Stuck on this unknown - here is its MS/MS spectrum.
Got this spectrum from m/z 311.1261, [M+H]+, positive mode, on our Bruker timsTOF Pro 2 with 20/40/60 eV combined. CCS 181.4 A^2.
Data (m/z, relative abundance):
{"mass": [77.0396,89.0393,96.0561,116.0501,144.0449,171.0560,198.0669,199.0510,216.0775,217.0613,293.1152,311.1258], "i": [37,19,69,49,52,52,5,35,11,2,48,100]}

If [M+H]+ is correct, the neutral compound is 311.1261 - 1.0073 = 310.1188 Da.
Searched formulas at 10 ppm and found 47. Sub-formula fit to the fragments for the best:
C12H15FN6O3 -0.5 ppm, 89%
C13H19N4O3P -2.1 ppm, 89%
C15H14N6O2 +3.2 ppm, 100%
C10H15ClN10 +6.0 ppm, 87%
C12H18N6O2S -7.6 ppm, 89%
Fragments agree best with C15H14N6O2, which has 12 rings plus double bonds and a +3.2 ppm error.
Key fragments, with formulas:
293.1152 C15H13N6O+, loss of water (H2O)
216.0775 C11H10N3O2+, loss of C4H5N3
199.0510 C11H7N2O2+, loss of C4H8N4
198.0669 C11H8N3O+, loss of C4H7N3O
171.0560 C10H7N2O+, loss of C5H8N4O
96.0561 C4H6N3+, loss of C11H9N3O2
77.0396 C6H5+, loss of C9H10N6O2; phenyl
Q: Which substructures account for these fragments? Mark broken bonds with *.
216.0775 *NC(=O)c1cnc(Oc2ccccc2)cn1
199.0510 *C(=O)c1cnc(Oc2ccccc2)cn1
171.0560 *c1cnc(Oc2ccccc2)cn1
96.0561 *Cc1nc(C)n[nH]1
Identity: N-[(3-methyl-1H-1,2,4-triazol-5-yl)methyl]-5-phenoxypyrazine-2-carboxamide, C15H14N6O2, structure Cc1n[nH]c(CNC(=O)c2cnc(Oc3ccccc3)cn2)n1.
